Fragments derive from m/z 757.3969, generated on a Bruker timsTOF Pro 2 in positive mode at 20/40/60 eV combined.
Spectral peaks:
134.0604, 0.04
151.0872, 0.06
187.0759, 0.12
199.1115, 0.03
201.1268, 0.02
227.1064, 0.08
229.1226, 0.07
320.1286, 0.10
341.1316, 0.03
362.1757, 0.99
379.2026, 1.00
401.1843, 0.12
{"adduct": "[2M+H]+", "formula": "C23H26N2O3", "groups": "amide; benzene ring", "smiles": "c1(C(C)C)ccc2c(c1)C1(CCO2)CC1C(=O)NCc1cccc(C(N)=O)c1"}
